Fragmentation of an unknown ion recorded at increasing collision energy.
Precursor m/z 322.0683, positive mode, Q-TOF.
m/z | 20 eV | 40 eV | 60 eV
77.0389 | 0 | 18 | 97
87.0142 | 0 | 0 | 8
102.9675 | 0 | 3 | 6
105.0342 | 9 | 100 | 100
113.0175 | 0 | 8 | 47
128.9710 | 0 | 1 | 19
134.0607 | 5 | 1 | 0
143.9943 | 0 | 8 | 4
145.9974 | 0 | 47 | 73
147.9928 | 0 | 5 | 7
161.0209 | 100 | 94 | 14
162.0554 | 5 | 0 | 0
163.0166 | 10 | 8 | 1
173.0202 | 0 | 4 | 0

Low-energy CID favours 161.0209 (C5H9N2S2+), whereas high-energy CID favours 105.0342 (C7H5O+).
adduct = [M+H]+
formula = C14H15N3O2S2
smiles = CSc1sc(NC(=O)CNC(=O)c2ccccc2)nc1C
